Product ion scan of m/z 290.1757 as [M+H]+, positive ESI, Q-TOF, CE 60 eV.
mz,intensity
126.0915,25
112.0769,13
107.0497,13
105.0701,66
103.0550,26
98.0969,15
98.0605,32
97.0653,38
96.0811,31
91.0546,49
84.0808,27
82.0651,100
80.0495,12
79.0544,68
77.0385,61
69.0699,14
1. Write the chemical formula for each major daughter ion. 105.0701 C8H9+; 98.0605 C5H8NO+; 97.0653 C6H9O+; 96.0811 C6H10N+; 91.0546 C7H7+; 82.0651 C5H8N+; 79.0544 C6H7+; 77.0385 C6H5+
2. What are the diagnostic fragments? 77.0385 = phenyl
3. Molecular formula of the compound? C17H23NO3
4. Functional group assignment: amide; benzene ring; pyrrolidine
5. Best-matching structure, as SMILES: Cc1cc(C)cc(OCC(=O)N2CCC3(CCOC3)C2)c1
